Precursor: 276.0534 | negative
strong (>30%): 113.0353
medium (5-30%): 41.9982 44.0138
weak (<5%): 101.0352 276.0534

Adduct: [M-H]-
Formula: C13H12ClN3O2
Precursor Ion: C13H11ClN3O2-
Rdbe: 9
Class: Organoheterocyclic compounds > Azolidines > Imidazolidines
Name: Necrostatin 2
Smiles: CN1C(=O)NC(Cc2c[nH]c3c(Cl)cccc23)C1=O
Instrument: Orbitrap ID-X
Collision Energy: 30% (normalized)
